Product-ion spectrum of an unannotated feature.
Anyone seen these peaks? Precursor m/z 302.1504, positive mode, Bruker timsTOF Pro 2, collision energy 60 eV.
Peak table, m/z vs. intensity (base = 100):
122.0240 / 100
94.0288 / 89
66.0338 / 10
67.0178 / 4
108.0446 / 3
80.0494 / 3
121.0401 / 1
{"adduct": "[M+H]+", "formula": "C16H19N3O3", "smiles": "Cc1ccc(O)c(NC(=O)c2cccn(CC(C)C)c2=O)n1", "name": "N-(3-hydroxy-6-methylpyridin-2-yl)-1-(2-methylpropyl)-2-oxo-1,2-dihydropyridine-3-carboxamide"}
